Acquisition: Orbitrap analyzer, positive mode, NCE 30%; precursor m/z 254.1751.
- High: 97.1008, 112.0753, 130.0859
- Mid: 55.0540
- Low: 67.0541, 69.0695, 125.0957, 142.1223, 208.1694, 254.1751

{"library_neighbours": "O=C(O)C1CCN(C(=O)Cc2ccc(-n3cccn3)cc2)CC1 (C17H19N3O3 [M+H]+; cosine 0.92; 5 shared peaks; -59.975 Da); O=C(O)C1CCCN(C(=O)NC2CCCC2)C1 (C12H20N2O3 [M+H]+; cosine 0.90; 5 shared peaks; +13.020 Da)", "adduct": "[M+H]+", "formula": "C14H23NO3", "fragments": "130.0859 C6H12NO2+, 112.0753 C6H10NO+, 97.1008 C7H13+", "groups": "carboxylic acid, amide", "smiles": "O=C(O)C1CCC(NC(=O)C2CCCCCC2)C1"}
